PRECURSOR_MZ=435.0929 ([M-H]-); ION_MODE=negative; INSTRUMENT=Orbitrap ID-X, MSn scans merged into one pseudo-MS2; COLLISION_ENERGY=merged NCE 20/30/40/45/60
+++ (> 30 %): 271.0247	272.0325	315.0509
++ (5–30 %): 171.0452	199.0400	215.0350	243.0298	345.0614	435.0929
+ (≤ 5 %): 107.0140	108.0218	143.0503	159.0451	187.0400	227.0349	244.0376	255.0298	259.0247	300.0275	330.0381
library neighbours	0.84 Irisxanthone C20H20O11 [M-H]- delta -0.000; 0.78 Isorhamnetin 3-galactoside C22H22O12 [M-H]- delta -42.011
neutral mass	436.1006
candidate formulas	C20H20O11 (-0.9 ppm), C10H22Cl2F4N6O4 (-3.2 ppm), C14H16ClF3N8O3 (+3.6 ppm), C27H14F2N2O2 (-4.9 ppm); 150 CHNOPSFCl formulas within 5 ppm
formula	C20H20O11
precursor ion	C20H19O11-
np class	Shikimates and Phenylpropanoids; Xanthones; Plant xanthones
groups	phenol; alcohol; methoxy; benzene ring
name	7-O-Methylmangiferin
smiles	COc1cc2c(=O)c3c(O)c(C4OC(CO)C(O)C(O)C4O)c(O)cc3oc2cc1O
reported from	Polygala sibirica, Polygala tenuifolia
